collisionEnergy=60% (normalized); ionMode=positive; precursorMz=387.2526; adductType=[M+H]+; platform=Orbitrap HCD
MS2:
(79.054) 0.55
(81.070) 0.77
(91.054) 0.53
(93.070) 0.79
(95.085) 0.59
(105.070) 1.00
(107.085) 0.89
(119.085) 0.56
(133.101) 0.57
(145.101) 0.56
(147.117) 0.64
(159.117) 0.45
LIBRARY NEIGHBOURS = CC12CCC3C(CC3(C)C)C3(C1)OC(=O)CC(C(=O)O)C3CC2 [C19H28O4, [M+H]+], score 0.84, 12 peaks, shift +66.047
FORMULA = C24H34O4
CLASS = Steroids and steroid derivatives / Steroid lactones
NP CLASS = Terpenoids > Steroids > Bufadienolides
SMILES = c1cc(=O)occ1C1CCC2(O)C3CCC4CC(O)CCC4(C)C3CCC12C
NAME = bufalin
